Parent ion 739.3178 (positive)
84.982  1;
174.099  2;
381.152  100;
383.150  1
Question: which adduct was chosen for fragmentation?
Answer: [2M+Na]+
Question: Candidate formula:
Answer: C18H22N4O4
Question: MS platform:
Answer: Bruker timsTOF Pro 2
Question: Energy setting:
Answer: 20/40/60 eV combined
Question: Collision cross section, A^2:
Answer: 269.8
